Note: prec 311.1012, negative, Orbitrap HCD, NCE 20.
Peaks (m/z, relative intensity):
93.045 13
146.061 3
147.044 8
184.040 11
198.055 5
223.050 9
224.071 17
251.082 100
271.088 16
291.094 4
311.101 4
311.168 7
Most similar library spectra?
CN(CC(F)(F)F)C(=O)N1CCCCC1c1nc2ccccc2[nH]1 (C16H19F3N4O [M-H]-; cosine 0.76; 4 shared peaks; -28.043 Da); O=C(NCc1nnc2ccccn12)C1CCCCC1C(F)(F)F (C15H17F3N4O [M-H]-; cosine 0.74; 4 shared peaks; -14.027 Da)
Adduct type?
[M-H]-
Candidate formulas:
C15H15F3N2O2 (-0.3 ppm), C13H12N8O2 (+0.5 ppm), C11H25N2O2PS2 (-3.3 ppm), C11H22FN2O3PS (+3.8 ppm); 30 CHNOPSFCl formulas within 5 ppm
Molecular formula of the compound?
C15H15F3N2O2
Identify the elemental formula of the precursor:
C15H14F3N2O2-
Assign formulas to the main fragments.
291.094 C15H13F2N2O2-, 271.088 C15H12FN2O2-, 251.082 C15H11N2O2-, 224.071 C14H10NO2-, 147.044 C9H7O2-, 146.061 C9H8NO-, 93.045 C5H5N2-
Proposed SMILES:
C(CC#N)CNC(=O)C1Cc2ccccc2OC1C(F)(F)F
